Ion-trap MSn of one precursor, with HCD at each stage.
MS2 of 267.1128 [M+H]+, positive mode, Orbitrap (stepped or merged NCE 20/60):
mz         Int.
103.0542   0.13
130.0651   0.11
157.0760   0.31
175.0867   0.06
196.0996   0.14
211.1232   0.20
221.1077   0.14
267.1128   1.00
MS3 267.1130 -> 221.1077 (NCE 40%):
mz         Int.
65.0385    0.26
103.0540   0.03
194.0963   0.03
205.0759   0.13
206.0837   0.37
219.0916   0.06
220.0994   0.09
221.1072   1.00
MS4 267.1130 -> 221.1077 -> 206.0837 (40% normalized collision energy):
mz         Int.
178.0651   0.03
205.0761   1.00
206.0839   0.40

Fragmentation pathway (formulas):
C16H15N2O2+ -(CH2O2)-> C15H13N2+ -(CH3)-> C14H10N2+
Question: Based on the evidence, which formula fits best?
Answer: C16H14N2O2
Question: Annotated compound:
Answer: Tyrphostin AG1433
Question: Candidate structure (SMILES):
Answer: Cc1cc2ncc(-c3ccc(O)c(O)c3)nc2cc1C
